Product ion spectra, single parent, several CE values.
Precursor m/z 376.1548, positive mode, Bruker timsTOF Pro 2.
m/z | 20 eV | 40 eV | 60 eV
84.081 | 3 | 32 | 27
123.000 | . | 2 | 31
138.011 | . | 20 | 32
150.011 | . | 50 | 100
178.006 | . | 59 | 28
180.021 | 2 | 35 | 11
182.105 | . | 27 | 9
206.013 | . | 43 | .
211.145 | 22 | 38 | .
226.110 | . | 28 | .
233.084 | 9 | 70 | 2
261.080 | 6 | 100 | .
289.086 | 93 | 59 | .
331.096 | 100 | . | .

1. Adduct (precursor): [M+H]+
2. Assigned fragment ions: 331.096 C16H16ClN4O2+, 289.086 C14H14ClN4O+, 206.013 C9H5ClN3O+, 84.081 C5H10N+
3. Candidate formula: C18H22ClN5O2
4. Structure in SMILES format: CCNC(=O)CC1CCCCN1C(=O)c1cn(-c2cccc(Cl)c2)nn1
5. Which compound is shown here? 2-{1-[1-(3-chlorophenyl)-1H-1,2,3-triazole-4-carbonyl]piperidin-2-yl}-N-ethylacetamide
